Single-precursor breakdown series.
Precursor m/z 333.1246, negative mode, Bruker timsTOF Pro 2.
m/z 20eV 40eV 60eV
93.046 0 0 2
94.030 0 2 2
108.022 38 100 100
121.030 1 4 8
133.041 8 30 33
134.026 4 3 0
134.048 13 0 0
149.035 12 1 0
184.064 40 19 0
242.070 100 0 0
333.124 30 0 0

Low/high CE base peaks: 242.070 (C13H10N2O3-) / 108.022 (C6H4O2-).
ADDUCT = [M-H]-
FRAGMENTS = 242.070 C13H10N2O3-, 149.035 C7H5N2O2-, 134.048 C7H6N2O-, 133.041 C7H5N2O-, 108.022 C6H4O2-
FORMULA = C20H18N2O3
SMILES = O=C(COc1ccc(OCc2ccccc2)cc1)Nc1cccnc1
